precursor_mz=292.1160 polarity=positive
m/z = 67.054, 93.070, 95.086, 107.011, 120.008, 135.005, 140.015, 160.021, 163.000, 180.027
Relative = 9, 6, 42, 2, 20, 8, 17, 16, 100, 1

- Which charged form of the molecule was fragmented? [M+H]+
- Which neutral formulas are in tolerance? C13H16F3NO3 (+1.7 ppm), C10H17F4NO4 (-2.2 ppm), C10H18ClN5O3 (-3.8 ppm), C19H14FNO (+9.6 ppm); 31 CHNOPSFCl formulas within 10 ppm
- Identify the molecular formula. C13H16F3NO3
- Top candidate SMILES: O=C(NCC1CCCCC1O)c1ccoc1C(F)(F)F
- Instrument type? Bruker timsTOF Pro 2
- Energy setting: 40 eV
- CCS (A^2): 158.8
